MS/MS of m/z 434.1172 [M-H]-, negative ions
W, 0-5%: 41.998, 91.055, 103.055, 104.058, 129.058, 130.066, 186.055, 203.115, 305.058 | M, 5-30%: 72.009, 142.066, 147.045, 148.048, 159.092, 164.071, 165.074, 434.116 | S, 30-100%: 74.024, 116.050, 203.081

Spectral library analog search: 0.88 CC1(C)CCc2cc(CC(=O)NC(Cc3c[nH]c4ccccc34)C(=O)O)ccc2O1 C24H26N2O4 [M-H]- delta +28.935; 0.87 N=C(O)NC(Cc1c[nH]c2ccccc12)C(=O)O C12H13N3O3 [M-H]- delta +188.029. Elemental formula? C23H21N3O4S. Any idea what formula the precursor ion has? C23H20N3O4S-. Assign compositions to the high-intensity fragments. 203.081 C11H11N2O2-, 116.050 C8H6N-, 74.024 C2H4NO2-. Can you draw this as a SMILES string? COc1ccc(-c2nc(CC(=O)NC(Cc3c[nH]c4ccccc34)C(=O)O)cs2)cc1. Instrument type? Orbitrap ID-X, MSn scans merged into one pseudo-MS2. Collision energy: stepped or merged NCE 20/30/40/60.
